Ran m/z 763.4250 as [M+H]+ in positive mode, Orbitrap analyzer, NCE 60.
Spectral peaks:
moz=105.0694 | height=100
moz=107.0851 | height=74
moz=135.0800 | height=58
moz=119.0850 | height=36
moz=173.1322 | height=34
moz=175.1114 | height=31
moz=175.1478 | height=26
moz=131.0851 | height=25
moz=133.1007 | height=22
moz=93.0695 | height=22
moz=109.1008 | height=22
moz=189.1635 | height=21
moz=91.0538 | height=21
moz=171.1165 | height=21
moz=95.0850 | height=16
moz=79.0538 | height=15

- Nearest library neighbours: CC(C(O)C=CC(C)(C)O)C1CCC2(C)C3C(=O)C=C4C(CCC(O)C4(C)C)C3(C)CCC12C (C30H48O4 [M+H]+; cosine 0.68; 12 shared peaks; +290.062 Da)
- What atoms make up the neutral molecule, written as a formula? C41H62O13
- Name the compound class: Lipids and lipid-like molecules > Steroids and steroid derivatives
- Identify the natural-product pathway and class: Terpenoids > Triterpenoids > Cucurbitane triterpenoids
- Annotation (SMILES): C1(=O)CC2(C)C(C3(C)OC(C(C)C)=CC3=O)C(O)CC2(C)C2CC=C3C(CCC(OC4OCC(O)C(O)C4OC4OC(C)C(O)C(O)C4O)C3(C)C)C12C
- What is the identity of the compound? Picfeltarraenin IA
- Occurs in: Picria felterrae
